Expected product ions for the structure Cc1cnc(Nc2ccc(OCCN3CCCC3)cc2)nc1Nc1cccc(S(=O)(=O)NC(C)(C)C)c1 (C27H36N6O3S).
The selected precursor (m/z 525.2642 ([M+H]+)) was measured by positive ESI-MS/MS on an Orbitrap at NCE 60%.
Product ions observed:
large, above 30% of base peak: 98.0960 [C6H12N+]. medium, 5-30%: 56.0492 [C3H6N+], 70.0647 [C4H8N+], 71.0726 [C4H9N+], 84.0804 [C5H10N+]. small, below 5%: 55.0539 [C4H7+], 69.0695 [C5H9+], 317.1393.
